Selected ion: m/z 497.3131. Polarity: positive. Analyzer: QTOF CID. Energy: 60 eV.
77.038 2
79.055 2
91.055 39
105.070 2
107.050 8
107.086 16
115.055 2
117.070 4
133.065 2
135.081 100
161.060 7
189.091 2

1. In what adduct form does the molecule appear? [2M+H]+
2. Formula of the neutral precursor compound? C14H20N2O2
3. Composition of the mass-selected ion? C28H41N4O4+
4. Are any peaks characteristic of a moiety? 91.055 = benzyl/tropylium
5. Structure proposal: CCOc1ccccc1CN(C)C(=O)C1CNC1
